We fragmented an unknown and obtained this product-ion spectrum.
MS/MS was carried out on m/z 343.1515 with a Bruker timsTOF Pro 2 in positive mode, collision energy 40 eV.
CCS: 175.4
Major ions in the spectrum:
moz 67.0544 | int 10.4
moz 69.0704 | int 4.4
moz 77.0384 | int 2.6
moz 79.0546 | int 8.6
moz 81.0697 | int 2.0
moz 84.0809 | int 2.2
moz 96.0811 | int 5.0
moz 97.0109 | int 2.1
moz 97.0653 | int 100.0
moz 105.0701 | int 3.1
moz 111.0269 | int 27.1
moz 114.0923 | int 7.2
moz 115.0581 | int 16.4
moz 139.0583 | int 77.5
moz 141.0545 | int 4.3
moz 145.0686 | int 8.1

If [M+H]+ is correct, the neutral compound is 343.1515 - 1.0073 = 342.1442 Da.
How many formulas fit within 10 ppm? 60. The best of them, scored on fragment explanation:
C16H26N2O2S2 +1.9 ppm, 98%
C11H21F3N6OS -2.2 ppm, 100%
C13H24F2N2O4S +5.1 ppm, 98%
C9H23FN8OS2 +6.4 ppm, 96%
Rather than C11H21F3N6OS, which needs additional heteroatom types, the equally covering C16H26N2O2S2 is selected (+1.9 ppm, RDBE 5).
Sub-formulas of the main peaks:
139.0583 C8H11S+, loss of C8H16N2O2S
115.0581 C6H11S+, loss of C10H16N2O2S
111.0269 C6H7S+, loss of C10H20N2O2S
97.0653 C6H9O+, loss of C10H18N2OS2
67.0544 C5H7+, loss of C11H20N2O2S2
Bond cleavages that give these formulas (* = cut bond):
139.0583 *C(C)Cc1ccc(C)s1
111.0269 *Cc1ccc(C)s1
97.0653 *CC1(*)CCOCC1
Final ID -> CSC1(CNC(=O)NC(C)Cc2ccc(C)s2)CCOCC1 | C16H26N2O2S2
Stereo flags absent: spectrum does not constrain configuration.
